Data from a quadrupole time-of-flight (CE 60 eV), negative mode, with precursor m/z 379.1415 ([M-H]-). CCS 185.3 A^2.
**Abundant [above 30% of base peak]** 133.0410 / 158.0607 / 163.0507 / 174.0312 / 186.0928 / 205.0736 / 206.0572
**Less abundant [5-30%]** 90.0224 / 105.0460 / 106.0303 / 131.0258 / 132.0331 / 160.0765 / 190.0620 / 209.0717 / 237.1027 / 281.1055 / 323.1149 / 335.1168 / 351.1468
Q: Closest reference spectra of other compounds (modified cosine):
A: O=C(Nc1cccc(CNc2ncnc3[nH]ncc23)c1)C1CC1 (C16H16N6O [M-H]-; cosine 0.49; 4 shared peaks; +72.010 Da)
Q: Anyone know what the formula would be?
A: C20H20N4O4
Q: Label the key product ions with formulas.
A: 206.0572 C9H8N3O3-, 205.0736 C9H9N4O2-, 174.0312 C8H4N3O2-
Q: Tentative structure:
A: Cn1c(=O)c2ccc(C(=O)N3CCC(C)c4cccc(O)c43)nc2n(C)c1=O
